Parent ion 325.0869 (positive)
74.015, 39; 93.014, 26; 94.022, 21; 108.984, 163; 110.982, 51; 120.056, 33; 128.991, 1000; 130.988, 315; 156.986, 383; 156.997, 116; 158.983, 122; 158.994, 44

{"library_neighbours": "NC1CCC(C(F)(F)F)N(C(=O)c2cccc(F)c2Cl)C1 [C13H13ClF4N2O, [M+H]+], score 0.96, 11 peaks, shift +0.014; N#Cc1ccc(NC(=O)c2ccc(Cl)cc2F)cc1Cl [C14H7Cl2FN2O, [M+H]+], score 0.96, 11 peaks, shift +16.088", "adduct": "[M+H]+", "formula": "C14H14ClFN4O2", "fragments": "156.986 C7H3ClFO+, 128.991 C6H3ClF+, 108.984 C6H2Cl+", "smiles": "COC1CC(c2ncn[nH]2)N(C(=O)c2ccc(F)c(Cl)c2)C1", "instrument": "Bruker timsTOF Pro 2", "collision_energy": "60 eV", "ccs": "171.3"}
